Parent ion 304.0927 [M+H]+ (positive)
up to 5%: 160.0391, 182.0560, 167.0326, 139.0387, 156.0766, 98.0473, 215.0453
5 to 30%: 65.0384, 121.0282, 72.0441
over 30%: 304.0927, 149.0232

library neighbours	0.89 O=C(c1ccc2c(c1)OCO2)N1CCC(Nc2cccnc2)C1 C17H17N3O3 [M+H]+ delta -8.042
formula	C14H13N3O5
smiles	COc1ncc(NC(=O)c2ccc3c(c2)OCO3)c(OC)n1
instrument	Orbitrap ID-X, MSn scans merged into one pseudo-MS2
collision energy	NCE 15/20/40/45/60 merged
